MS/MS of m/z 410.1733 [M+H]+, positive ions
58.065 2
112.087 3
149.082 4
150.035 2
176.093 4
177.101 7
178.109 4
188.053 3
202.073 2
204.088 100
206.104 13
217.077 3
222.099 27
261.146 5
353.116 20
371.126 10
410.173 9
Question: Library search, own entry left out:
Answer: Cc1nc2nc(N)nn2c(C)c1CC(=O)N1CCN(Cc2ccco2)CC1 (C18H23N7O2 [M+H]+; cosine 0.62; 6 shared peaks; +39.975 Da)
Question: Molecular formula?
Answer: C20H20FN7O2
Question: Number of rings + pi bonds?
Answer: 14
Question: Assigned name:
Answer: elzovantinib
Question: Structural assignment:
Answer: CCN1Cc2c(ccc(F)c2C#N)OC(C)CNC(=O)c2c(N)nn3ccc1nc23
Question: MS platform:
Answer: Orbitrap ID-X
Question: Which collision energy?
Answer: NCE 45
